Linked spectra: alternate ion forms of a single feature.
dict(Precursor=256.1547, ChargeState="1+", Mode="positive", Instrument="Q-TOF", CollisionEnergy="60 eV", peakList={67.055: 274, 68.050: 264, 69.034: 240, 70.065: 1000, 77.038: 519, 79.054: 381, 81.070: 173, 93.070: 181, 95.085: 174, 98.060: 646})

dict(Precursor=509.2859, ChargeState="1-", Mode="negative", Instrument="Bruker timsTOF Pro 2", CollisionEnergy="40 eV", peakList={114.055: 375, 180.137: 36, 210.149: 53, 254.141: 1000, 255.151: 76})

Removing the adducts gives 255.1474 from 256.1547 as [M+H]+, 255.1466 from 509.2859 as [2M-H]-.
Question: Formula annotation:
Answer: C13H21NO4
Question: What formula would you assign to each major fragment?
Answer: from the [M+H]+ precursor, 98.060 C5H8NO+, 79.054 C6H7+, 77.038 C6H5+, 70.065 C4H8N+, 67.055 C5H7+
Question: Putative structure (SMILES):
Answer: O=C(O)C1CCN(C(=O)CCC2CCOCC2)C1
